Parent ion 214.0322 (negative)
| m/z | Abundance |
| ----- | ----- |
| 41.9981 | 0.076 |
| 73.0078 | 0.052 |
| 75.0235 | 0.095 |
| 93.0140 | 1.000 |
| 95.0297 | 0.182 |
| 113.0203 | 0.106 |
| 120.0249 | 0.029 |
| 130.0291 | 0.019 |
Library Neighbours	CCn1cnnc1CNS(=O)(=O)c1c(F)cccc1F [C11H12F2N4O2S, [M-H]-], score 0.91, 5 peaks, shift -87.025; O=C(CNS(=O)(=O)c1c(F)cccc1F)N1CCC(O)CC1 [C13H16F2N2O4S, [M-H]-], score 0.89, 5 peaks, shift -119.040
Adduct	[M-H]-
Neutral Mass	215.0394
Formula	C9H7F2NO3
Smiles	O=C(O)CNC(=O)c1ccc(F)cc1F
Instrument	Orbitrap ID-X
Collision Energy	60% (normalized)
